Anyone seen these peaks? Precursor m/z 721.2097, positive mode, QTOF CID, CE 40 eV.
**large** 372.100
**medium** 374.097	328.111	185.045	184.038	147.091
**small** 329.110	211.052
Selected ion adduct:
[2M+Na]+
Neutral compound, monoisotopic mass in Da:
349.1096
State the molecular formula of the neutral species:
C16H19N3O4S
Please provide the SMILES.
CC(C)Cn1cnc(S(=O)(=O)N2CCc3cccc(C(=O)O)c32)c1
